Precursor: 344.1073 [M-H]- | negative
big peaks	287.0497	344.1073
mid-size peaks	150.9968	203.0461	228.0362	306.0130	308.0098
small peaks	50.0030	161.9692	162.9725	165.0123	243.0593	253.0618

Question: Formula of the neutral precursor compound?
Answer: C17H19N3O3S
Question: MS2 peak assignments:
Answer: 287.0497 C14H11N2O3S-; 228.0362 C12H8N2OS-; 150.9968 C6H3N2OS-
Question: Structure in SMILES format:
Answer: c1(C(=O)Nc2nc3c(s2)CN(CC)CC3)ccc(C(=O)OC)cc1
Question: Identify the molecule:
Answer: METHYL 4-({5-ETHYL-4H,5H,6H,7H-[1,3]THIAZOLO[5,4-C]PYRIDIN-2-YL}CARBAMOYL)BENZOATE
Question: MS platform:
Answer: Orbitrap ID-X
Question: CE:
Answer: stepped or merged NCE 20/45/60
